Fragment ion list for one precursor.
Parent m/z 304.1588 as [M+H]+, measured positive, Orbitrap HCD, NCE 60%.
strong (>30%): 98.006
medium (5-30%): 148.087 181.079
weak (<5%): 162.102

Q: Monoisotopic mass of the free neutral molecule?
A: 303.1518
Q: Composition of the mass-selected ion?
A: C15H22N5S+
Q: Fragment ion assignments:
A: 181.079 C9H13N2S+; 148.087 C8H10N3+; 98.006 C4H4NS+
Q: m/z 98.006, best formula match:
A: C4H4NS+
Q: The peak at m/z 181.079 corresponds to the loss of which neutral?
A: C6H9N3
Q: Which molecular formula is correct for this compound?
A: C15H21N5S
Q: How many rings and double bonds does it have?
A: 8
Q: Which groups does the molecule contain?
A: tertiary amine; aniline nitrogen; piperidine; thiazole; pyrimidine
Q: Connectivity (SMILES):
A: Cc1cnc(N(C)C2CCCN(Cc3cncs3)C2)nc1
